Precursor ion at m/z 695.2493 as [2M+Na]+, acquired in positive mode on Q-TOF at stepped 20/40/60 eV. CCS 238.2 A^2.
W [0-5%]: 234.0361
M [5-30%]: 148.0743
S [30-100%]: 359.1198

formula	C14H19F3N2O4
precursor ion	C28H38F6N4NaO8+
fragments	148.0743 C7H11NNaO+
smiles	CC(CN(C(=O)C1CC(=O)N(CC(F)(F)F)C1)C1CC1)C(=O)O
name	3-{N-cyclopropyl-1-[5-oxo-1-(2,2,2-trifluoroethyl)pyrrolidin-3-yl]formamido}-2-methylpropanoic acid
